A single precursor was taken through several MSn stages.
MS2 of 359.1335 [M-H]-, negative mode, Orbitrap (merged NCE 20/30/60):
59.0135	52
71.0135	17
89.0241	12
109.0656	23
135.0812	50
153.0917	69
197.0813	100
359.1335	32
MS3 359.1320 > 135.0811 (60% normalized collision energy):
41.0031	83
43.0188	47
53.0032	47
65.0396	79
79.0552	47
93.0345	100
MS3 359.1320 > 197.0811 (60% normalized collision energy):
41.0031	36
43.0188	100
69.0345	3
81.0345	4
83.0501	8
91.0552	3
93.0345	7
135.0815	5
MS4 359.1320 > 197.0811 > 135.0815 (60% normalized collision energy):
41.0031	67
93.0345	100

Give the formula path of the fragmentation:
C16H23O9- -(C7H12O8)-> C9H11O-
C16H23O9- -(C6H10O5)-> C10H13O4- -(CH2O3)-> C9H11O-
{"formula": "C16H24O9", "np_class": "Terpenoids; Monoterpenoids; Iridoids monoterpenoids", "smiles": "CC1CCC2C(C(=O)O)=COC(OC3OC(CO)C(O)C(O)C3O)C12", "reported_from": "Argylia radiata, Nepeta cataria, Pedicularis verticillata, among others"}
